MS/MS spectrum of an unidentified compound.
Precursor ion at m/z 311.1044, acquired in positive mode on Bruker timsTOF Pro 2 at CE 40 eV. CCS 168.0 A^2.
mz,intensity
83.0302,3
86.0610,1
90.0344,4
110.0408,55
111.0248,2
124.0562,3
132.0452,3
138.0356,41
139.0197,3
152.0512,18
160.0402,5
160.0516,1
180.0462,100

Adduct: [M+H]+
Fragments: 180.0462 C9H7FNO2+; 138.0356 C7H5FNO+; 110.0408 C6H5FN+
Formula: C14H15FN2O5
Groups: carboxylic acid; amide; benzene ring; morpholine; aryl fluoride
Smiles: CC(=O)Nc1cc(C(=O)N2CCOCC2C(=O)O)ccc1F
